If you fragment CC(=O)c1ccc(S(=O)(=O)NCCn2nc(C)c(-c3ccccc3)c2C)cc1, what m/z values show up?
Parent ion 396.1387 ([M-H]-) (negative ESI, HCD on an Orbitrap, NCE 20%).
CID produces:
major: m/z 396.139
moderate: m/z 171.093 332.177
minor: m/z 44.015 264.091
